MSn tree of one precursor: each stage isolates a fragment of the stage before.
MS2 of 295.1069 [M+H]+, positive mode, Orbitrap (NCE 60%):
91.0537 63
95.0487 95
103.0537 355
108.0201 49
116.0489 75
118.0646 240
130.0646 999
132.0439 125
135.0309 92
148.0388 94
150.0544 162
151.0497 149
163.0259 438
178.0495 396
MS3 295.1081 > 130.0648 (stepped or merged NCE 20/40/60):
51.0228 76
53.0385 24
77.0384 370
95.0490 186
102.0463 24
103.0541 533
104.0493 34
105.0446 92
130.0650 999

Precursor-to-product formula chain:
C17H15N2O3+ -(C8H7NO3)-> C9H8N+
Q: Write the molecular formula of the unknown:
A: C17H14N2O3
Q: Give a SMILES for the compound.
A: Oc1cc2c(cc1OC)C(=O)N1c3ccccc3CC1C=N2
